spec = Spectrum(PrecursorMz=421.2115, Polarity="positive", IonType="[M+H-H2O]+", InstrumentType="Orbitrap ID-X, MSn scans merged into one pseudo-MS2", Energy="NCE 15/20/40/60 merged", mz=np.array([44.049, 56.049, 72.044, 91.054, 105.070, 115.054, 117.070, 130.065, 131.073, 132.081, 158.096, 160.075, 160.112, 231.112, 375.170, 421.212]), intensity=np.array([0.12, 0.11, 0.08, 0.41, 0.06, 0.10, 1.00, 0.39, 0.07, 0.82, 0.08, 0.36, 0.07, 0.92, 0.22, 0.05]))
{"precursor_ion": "C25H29N2O4+", "fragments": "231.112 C13H15N2O2+; 132.081 C9H10N+; 117.070 C9H9+", "diagnostic_ions": "91.054 = benzyl/tropylium", "formula": "C25H30N2O5", "rdbe": "12", "groups": "carboxylic acid, ester, amide, secondary amine, benzene ring", "name": "quinapril", "smiles": "CCOC(=O)C(CCc1ccccc1)NC(C)C(=O)N1Cc2ccccc2CC1C(=O)O"}
